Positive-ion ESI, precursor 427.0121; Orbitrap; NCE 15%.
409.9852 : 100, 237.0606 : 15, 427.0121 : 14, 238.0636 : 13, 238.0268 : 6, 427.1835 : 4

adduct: [M+H]+
formula: C20H15BrN2O2S
fragments: 409.9852 C20H13BrNO2S+
smiles: NCCN1C(=O)c2cccc3c(Sc4ccc(Br)cc4)ccc(c23)C1=O
name: MCL-1/BCL-2-IN-2
